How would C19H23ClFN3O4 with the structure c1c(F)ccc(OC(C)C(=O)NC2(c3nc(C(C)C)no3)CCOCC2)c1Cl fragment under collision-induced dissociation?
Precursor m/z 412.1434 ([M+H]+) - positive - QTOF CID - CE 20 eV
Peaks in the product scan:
strong (>30%): 412.1448 300.0804 195.1137
medium (5-30%): 282.0691 218.0389 173.0174 165.1032 123.0560
weak (<5%): 270.0706 238.1547 100.0768 82.0658
CCS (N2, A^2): 193.5
